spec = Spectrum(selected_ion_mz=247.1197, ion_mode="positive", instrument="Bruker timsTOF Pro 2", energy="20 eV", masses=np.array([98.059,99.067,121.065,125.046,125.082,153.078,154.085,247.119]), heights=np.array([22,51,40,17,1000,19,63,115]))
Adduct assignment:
[M+H]+
Formula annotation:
C12H14N4O2
Fragment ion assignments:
125.082 C5H9N4+, 121.065 C8H9O+, 99.067 C3H7N4+
Molecular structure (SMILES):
CC(Oc1ccccc1)C(=O)Nc1nncn1C
